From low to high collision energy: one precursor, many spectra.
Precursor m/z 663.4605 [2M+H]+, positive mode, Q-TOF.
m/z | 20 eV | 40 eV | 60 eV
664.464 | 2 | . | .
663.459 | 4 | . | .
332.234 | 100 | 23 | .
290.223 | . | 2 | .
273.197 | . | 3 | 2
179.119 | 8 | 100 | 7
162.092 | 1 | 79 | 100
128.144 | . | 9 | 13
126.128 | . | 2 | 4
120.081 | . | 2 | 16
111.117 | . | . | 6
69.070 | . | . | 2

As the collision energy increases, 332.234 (C19H30N3O2+) gives way to 162.092 (C10H12NO+) as the dominant ion.
Q: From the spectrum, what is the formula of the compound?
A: C19H29N3O2
Q: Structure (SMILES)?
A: CC(=O)NCc1cccc(CNC(=O)NCC2CCC(C)CC2)c1
